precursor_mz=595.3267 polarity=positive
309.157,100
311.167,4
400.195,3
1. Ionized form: [2M+Na]+
2. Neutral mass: 286.1681
3. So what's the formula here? C17H22N2O2
4. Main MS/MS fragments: 309.157 C17H22N2NaO2+
5. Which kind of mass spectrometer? Bruker timsTOF Pro 2
6. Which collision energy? 20 eV
7. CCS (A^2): 244.3
